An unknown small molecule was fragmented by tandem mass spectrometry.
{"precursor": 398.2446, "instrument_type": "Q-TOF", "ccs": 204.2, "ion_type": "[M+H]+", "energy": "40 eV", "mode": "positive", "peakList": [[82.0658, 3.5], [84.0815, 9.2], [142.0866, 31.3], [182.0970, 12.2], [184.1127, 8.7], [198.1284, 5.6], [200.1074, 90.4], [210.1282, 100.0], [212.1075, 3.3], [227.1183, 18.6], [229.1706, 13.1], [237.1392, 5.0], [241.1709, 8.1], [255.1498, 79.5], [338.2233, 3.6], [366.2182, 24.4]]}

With [M+H]+ as the ion type, we get M = 398.2446 - 1.0073 = 397.2373.
Tolerance 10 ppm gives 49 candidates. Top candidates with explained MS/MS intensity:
C14H33FN7O3P +1.7 ppm, 70%
C23H31N3O3 +2.0 ppm, 97%
C13H29F2N9O3 +3.0 ppm, 70%
C14H36N7O2PS -3.9 ppm, 57%
C17H32N7O2P +4.6 ppm, 44%
The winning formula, C23H31N3O3, shows a +2.0 ppm deviation and RDBE 10.
Proposed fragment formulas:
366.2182 C22H28N3O2+, loss of methanol (CH4O)
255.1498 C16H19N2O+, loss of C7H13NO2
229.1706 C15H21N2+, loss of C8H11NO3
227.1183 C14H15N2O+, loss of C9H17NO2
210.1282 C15H16N+, loss of C8H16N2O3
184.1127 C13H14N+, loss of C10H18N2O3
182.0970 C13H12N+, loss of C10H20N2O3
142.0866 C7H12NO2+, loss of C16H20N2O
84.0815 C5H10N+, loss of C18H22N2O3; tetrahydropyridinium (piperidine type)
It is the C23H31N3O3 compound drawn as CCc1cccc2c(C3CCN(C(=O)C4CCCN(C(=O)OC)C4)CC3)c[nH]c12.
